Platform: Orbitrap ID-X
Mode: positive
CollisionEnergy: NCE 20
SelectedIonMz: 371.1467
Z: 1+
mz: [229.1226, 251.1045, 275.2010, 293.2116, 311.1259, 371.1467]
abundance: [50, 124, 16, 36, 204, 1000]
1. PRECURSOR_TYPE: [M+Na]+
2. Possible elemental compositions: C19H24O6 (+0.5 ppm), C12H21F5N4O2 (-2.8 ppm), C20H20N4O2 (-3.3 ppm), C11H22FN8O2P (-3.6 ppm); 34 CHNOPSFCl formulas within 5 ppm
3. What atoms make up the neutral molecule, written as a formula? C19H24O6
4. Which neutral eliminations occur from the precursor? C2H4O2 (acetic acid) to 311.1259
5. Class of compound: Sesquiterpenoids
6. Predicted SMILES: CC(=O)OC1CCC(C)C2(C)C(OC(C)=O)c3c(C)coc3C(=O)C12
